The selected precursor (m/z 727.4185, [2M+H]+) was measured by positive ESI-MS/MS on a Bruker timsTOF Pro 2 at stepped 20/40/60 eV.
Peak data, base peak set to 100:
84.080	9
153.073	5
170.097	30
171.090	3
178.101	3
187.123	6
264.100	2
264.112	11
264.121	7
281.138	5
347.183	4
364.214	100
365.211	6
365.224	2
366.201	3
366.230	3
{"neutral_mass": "363.2059", "formula": "C21H25N5O", "diagnostic_ions": "84.080 = tetrahydropyridinium (piperidine type)", "groups": "amide; primary amine; secondary amine; benzene ring; piperidine; pyrazole", "smiles": "NCC(NC(=O)c1ccn(C2CCCNC2)n1)c1ccc2ccccc2c1"}
